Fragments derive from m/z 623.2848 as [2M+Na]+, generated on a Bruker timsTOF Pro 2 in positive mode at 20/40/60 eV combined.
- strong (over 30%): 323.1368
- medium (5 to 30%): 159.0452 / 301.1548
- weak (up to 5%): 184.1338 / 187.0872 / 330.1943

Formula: C17H20N2O3
Smiles: Cc1oc2ccccc2c1C(=O)N(C)C1CCCCNC1=O
